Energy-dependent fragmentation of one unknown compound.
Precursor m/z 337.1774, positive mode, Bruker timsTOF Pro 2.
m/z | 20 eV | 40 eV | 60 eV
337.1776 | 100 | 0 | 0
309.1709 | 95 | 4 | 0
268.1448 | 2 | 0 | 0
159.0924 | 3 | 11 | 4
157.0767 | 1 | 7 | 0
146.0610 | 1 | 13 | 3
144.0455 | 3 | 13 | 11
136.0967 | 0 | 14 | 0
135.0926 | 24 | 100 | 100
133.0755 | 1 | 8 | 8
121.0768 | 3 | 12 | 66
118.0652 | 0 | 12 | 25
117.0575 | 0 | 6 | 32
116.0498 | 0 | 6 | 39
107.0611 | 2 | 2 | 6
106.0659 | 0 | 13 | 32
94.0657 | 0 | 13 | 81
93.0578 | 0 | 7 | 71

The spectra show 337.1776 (C18H21N6O+) as the strongest signal at low energy, with 135.0926 (C8H11N2+) taking its place at high energy.
adduct: [M+H]+
fragments: 146.0610 C9H8NO+, 144.0455 C9H6NO+, 135.0926 C8H11N2+, 121.0768 C7H9N2+, 118.0652 C8H8N+, 117.0575 C8H7N+, 116.0498 C8H6N+, 106.0659 C7H8N+
formula: C18H20N6O
smiles: CN(Cc1ccc(N(C)C)nc1)C(=O)c1cccc(-n2ccnn2)c1
